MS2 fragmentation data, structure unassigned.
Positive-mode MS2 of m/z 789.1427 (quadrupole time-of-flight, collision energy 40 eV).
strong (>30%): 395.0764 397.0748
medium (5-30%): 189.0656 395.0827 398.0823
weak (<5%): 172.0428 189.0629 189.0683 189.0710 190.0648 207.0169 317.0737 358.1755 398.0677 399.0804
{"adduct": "[2M+H]+", "neutral_mass": "394.0696", "formula": "C19H14ClF3N2O2", "groups": "amide, benzene ring, pyridine, trifluoromethyl, aryl chloride", "smiles": "N(C(=O)c1c[nH]c(=O)c2ccccc12)C(CC(F)(F)F)c1ccc(Cl)cc1"}
